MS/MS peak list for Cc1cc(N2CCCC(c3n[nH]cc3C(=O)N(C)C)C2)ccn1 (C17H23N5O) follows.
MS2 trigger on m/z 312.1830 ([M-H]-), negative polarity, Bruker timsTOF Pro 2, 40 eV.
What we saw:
107.061 14 C6H7N2-
108.033 17
111.056 11
133.041 5 C7H5N2O-
136.051 7 C6H6N3O-
164.083 9 C8H10N3O-
192.114 58 C10H14N3O-
312.185 100 C17H22N5O-
CCS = 180.8
